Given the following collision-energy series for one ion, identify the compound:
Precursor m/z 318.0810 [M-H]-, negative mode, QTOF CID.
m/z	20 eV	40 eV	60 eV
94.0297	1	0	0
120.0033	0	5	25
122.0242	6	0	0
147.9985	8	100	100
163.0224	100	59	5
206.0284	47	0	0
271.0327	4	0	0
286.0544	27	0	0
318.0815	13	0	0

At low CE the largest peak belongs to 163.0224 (C9H7OS-); by high CE, 147.9985 (C8H4OS-) is largest.
- Interpreted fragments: 286.0544 C15H12NO3S-; 206.0284 C10H8NO2S-; 163.0224 C9H7OS-; 147.9985 C8H4OS-; 120.0033 C7H4S-
- Anyone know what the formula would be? C16H17NO4S
- Structure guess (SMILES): COC(=O)CC1(NC(=O)c2cc3ccc(OC)cc3s2)CC1
